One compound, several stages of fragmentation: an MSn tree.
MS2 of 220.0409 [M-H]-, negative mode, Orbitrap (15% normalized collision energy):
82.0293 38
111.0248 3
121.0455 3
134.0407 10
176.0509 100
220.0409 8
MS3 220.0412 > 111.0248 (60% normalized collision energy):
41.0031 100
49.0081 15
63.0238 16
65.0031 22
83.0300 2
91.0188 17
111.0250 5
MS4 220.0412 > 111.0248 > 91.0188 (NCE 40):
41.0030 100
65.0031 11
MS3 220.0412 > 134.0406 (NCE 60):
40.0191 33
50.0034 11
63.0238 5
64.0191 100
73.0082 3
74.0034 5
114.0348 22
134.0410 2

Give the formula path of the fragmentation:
C11H7FNO3- -(C3H2O3)-> C8H5FN-
MolecularFormula:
C11H8FNO3
Best-matching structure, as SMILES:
c1(F)ccc(-c2noc(C)c2C(=O)O)cc1
